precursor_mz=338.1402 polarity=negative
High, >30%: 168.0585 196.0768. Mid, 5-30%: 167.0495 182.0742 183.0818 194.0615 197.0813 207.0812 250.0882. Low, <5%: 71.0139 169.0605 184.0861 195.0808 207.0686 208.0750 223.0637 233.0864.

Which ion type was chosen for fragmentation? [M-H]-. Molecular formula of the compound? C20H21NO4. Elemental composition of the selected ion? C20H20NO4-. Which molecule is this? (1s,3s)-3-[({3'-methoxy-[1,1'-biphenyl]-4-yl}methyl)carbamoyl]cyclobutane-1-carboxylic acid. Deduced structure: COc1cccc(-c2ccc(CNC(=O)C3CC(C(=O)O)C3)cc2)c1. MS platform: Bruker timsTOF Pro 2. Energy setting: 60 eV. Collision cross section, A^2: 194.0.
